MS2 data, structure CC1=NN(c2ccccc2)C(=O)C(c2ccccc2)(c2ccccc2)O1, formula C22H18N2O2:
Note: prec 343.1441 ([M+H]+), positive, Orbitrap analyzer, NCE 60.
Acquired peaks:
{92.0492 [68.1] [C6H6N+] 95.0489 [22.9] 105.0333 [55.2] [C7H5O+] 107.0602 [40.5] [C6H7N2+] 165.0698 [100.0] [C13H9+] 182.0965 [23.2] [C13H12N+] 195.0917 [34.9] 206.0601 [42.0] [C14H8NO+] 239.0856 [16.7] 254.0967 [27.2] [C19H12N+] 256.1123 [40.7] [C19H14N+] 267.1047 [42.6] [C20H13N+]}
